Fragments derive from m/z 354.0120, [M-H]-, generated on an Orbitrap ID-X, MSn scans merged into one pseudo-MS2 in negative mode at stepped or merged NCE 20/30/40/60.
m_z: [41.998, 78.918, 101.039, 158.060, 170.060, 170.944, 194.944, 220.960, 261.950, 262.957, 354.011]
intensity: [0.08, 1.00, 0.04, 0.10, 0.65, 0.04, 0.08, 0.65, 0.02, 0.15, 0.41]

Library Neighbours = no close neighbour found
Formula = C18H14BrNO2
Fragments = 262.957 C11H6BrNO2-, 220.960 C10H6BrO-, 194.944 C8H4BrO-, 170.060 C11H8NO-, 158.060 C10H8NO-, 101.039 C8H5-, 78.918 Br-, 41.998 CNO-
Smiles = O=C(NCc1ccccc1)C1=Cc2cc(Br)ccc2OC=C1
